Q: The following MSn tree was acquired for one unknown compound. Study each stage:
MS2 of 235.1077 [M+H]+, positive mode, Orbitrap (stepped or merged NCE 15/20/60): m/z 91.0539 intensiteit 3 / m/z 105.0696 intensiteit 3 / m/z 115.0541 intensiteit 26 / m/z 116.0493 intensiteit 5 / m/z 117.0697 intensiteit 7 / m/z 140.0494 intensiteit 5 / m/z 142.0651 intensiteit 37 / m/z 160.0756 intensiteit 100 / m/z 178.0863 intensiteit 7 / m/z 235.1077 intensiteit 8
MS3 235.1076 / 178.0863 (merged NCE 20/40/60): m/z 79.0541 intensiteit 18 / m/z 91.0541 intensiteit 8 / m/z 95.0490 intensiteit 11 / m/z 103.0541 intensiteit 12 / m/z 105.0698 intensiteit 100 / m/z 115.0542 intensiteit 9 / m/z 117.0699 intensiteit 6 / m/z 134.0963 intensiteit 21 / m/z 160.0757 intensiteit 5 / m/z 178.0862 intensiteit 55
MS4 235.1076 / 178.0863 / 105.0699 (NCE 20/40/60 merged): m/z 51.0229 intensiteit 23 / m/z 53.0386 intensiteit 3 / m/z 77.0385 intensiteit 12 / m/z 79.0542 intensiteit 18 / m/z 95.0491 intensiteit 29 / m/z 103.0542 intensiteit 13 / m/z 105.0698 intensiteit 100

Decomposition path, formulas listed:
C12H15N2O3+, minus C2H3NO gives C10H12NO2+, minus C2H3NO2 gives C8H9+
Formula: C12H14N2O3
Smiles: c1ccc2c(c1)CCN(C(=O)NCC(=O)O)C2
